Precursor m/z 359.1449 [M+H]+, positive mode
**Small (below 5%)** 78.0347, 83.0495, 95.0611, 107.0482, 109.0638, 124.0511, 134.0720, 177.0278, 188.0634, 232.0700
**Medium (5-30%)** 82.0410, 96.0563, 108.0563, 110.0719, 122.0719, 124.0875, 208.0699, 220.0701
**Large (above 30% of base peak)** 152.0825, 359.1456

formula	C14H17F3N6O2
precursor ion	C14H18F3N6O2+
smiles	COc1cc(C(F)(F)F)nc(N(C)CC2OCCC2c2ncn[nH]2)n1
instrument	Bruker timsTOF Pro 2
collision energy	stepped 20/40/60 eV
